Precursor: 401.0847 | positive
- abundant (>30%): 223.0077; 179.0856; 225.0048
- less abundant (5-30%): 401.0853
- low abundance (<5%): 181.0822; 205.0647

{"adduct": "[M+H]+", "neutral_mass": "400.0772", "candidate_formulas": "C16H18ClFN4O3S (+0.5 ppm), C11H15F3N6O5S (-0.6 ppm), C11H23F2O9PS (+1.4 ppm), C9H23ClFN4O6PS (+6.4 ppm), C14H19F2O9P (+9.9 ppm); 232 CHNOPSFCl formulas within 10 ppm", "formula": "C16H18ClFN4O3S", "groups": "amide; sulfonamide; benzene ring; piperazine; pyrazole; aryl fluoride; aryl chloride", "smiles": "CC1CN(C(=O)c2c[nH]nc2-c2ccc(F)c(Cl)c2)CCN1S(C)(=O)=O", "instrument": "Bruker timsTOF Pro 2", "collision_energy": "20 eV", "ccs": "184.8"}
